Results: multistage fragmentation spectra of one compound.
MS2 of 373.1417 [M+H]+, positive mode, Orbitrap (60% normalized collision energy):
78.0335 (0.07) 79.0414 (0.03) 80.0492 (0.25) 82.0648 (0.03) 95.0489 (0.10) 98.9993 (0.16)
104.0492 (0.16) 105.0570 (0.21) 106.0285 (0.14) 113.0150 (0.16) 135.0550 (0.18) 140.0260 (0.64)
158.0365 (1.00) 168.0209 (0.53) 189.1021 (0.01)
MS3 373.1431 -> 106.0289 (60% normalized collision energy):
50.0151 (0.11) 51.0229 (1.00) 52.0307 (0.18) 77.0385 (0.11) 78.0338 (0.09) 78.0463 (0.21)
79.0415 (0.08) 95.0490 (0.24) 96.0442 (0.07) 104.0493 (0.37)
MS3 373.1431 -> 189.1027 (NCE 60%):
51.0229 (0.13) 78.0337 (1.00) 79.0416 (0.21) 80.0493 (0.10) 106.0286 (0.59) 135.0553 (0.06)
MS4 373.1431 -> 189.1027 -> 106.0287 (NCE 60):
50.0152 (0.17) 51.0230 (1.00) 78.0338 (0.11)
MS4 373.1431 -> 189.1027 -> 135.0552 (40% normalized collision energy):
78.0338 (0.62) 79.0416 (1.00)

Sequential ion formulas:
C19H22ClN4O2+ -(C13H18ClN3O)-> C6H4NO+
C19H22ClN4O2+ -(C8H9ClN2O)-> C11H13N2O+ -(C5H9N)-> C6H4NO+
C19H22ClN4O2+ -(C8H9ClN2O)-> C11H13N2O+ -(C4H6)-> C7H7N2O+
Provide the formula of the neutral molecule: C19H21ClN4O2
SMILES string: CNc1ccc(Cl)c(C(=O)NC2CCN(C(=O)c3ccncc3)CC2)c1
